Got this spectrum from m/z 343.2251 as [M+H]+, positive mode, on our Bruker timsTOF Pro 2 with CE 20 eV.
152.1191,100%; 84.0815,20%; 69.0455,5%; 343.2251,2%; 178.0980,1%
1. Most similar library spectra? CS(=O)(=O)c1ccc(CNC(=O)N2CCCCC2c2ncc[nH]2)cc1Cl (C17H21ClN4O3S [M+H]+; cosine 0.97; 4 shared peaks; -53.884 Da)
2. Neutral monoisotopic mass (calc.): 342.2168
3. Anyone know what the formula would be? C18H26N6O
4. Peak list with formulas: 152.1191 C8H14N3+, 84.0815 C5H10N+, 69.0455 C3H5N2+
5. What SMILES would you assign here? O=C(NCc1ccn(C2CCCC2)n1)N1CCCCC1c1ncc[nH]1
